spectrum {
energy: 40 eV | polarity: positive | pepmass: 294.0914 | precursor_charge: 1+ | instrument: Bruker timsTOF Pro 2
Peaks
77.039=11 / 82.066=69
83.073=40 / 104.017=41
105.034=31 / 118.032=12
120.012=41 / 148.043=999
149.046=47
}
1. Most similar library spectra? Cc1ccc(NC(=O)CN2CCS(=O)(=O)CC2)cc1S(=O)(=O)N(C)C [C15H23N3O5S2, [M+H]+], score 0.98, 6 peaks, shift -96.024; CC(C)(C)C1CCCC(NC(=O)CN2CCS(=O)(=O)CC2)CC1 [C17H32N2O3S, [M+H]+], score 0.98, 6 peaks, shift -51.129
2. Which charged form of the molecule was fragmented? [M+H]+
3. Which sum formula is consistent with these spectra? C13H15N3O3S
4. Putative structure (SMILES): O=S1(=O)CCN(Cc2noc(-c3ccccc3)n2)CC1
